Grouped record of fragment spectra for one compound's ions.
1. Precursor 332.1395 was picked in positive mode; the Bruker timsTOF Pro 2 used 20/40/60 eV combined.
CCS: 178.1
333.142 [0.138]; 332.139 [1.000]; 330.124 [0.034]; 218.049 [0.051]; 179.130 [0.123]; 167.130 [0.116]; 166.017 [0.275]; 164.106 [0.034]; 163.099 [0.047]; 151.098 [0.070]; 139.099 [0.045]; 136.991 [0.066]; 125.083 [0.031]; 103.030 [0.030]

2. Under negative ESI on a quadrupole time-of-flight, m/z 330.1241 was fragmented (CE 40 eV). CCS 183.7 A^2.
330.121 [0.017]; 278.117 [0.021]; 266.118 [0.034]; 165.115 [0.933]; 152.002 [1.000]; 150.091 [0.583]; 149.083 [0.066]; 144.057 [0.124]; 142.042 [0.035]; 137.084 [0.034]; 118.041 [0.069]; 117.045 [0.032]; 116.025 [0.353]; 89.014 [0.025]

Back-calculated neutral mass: 331.1322 from 332.1395 as [M+H]+; 331.1314 from 330.1241 as [M-H]-.
{"formula": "C15H18ClN7", "fragments": "from the [M+H]+ precursor, 179.130 C9H15N4+; 167.130 C8H15N4+; 166.017 C7H5ClN3+; 151.098 C7H11N4+; 136.991 C6H2ClN2+", "smiles": "CN(C)c1n[nH]c(C2CCN(c3ncc(C#N)cc3Cl)CC2)n1"}
